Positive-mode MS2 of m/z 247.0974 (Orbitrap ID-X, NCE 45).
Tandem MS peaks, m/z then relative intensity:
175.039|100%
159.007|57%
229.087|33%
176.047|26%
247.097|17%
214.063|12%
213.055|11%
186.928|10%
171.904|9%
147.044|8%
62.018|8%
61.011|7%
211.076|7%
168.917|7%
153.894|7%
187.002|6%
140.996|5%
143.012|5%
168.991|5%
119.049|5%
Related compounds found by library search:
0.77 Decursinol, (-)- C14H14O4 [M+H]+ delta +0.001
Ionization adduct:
[M+H]+
Determine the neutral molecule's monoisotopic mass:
246.0892
Which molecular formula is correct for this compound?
C14H14O4
Formula, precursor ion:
C14H15O4+
Exercise: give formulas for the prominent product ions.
229.087 C14H13O3+; 214.063 C13H10O3+; 213.055 C13H9O3+; 176.047 C10H8O3+; 175.039 C10H7O3+
Neutral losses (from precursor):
H2O (water) to 229.087
Based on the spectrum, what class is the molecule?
Coumarins and derivatives / Furanocoumarins
Assigned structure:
CC(C)(O)C1Cc2cc3ccc(=O)oc3cc2O1
Can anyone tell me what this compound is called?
Marmesin
Found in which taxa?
Angelica gigas, Angelica decursiva, Angelica dahurica and others
